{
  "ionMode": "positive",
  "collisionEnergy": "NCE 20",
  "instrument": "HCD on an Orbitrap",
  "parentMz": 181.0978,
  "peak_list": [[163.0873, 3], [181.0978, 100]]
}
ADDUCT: [M+H]+
FORMULA: C9H12N2O2
RDBE: 5
SMILES: CC1CCCc2nc(C(=O)O)cn21
